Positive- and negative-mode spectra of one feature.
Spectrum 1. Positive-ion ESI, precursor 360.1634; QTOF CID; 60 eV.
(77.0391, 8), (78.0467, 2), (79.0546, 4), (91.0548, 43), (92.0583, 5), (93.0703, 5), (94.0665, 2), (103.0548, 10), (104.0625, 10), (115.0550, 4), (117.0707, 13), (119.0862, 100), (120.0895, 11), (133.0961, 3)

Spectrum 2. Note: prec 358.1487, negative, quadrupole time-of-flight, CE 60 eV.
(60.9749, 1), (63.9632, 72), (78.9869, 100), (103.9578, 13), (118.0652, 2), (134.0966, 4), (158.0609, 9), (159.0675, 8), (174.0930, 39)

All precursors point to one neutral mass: 359.1561 from 360.1634 as [M+H]+; 359.1560 from 358.1487 as [M-H]-.
1. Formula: C20H25NO3S
2. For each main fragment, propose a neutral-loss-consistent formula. from the [M-H]- precursor, 174.0930 C11H12NO-, 158.0609 C10H8NO-, 103.9578 C2O3S-, 78.9869 CH3O2S-, 63.9632 O2S-
3. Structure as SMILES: Cc1ccc(C)c(CS(=O)(=O)CC(=O)Nc2cccc(C(C)C)c2)c1
